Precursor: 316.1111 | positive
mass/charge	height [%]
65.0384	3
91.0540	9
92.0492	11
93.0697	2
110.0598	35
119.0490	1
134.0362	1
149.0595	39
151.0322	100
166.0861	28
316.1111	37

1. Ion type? [M+H]+
2. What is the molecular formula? C16H17N3O2S
3. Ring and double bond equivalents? 10
4. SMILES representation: COc1c(C)cccc1C(=O)NC(=S)Nc1cccc(C)n1
5. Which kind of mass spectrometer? Orbitrap ID-X
6. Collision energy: stepped or merged NCE 15/20/30/60
